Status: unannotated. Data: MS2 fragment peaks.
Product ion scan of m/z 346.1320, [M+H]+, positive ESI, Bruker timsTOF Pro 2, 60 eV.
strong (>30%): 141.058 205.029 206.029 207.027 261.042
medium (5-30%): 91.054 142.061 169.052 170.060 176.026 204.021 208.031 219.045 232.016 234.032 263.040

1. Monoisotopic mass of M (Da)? 345.1244
2. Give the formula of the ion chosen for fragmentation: C18H21ClN3O2+
3. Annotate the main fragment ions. 261.042 C13H10ClN2O2+, 234.032 C12H9ClNO2+, 232.016 C12H7ClNO2+, 204.021 C11H7ClNO+, 176.026 C10H7ClN+, 170.060 C11H8NO+, 169.052 C8H10ClN2+, 141.058 C10H7N+
4. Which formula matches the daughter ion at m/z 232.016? C12H7ClNO2+
5. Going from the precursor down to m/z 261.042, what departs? C5H11N
6. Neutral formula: C18H20ClN3O2
7. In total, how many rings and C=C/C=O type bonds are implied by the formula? 10
8. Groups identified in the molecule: amide, secondary amine, benzene ring, pyridine, piperazine, aryl chloride
9. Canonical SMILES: CC1(C)CN(C(=O)c2ccc(Oc3ccncc3)c(Cl)c2)CCN1
10. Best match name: 1-[3-chloro-4-(pyridin-4-yloxy)benzoyl]-3,3-dimethylpiperazine
